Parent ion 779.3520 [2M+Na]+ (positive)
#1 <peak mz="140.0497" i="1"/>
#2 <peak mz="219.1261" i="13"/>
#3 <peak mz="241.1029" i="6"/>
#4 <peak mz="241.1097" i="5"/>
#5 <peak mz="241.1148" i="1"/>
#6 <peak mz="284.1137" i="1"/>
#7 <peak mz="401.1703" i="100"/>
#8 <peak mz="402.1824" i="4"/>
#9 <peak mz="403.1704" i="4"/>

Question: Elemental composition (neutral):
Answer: C20H22N6O2
Question: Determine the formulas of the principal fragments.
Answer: 401.1703 C20H22N6NaO2+, 241.1097 C13H13N4O+, 219.1261 C11H15N4O+
Question: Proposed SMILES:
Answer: Cc1ccc(-c2noc(CN3CCN(C(=O)c4cnc(C)cn4)CC3)n2)cc1
Question: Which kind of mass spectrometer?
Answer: Bruker timsTOF Pro 2
Question: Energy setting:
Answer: 40 eV
Question: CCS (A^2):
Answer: 259.3
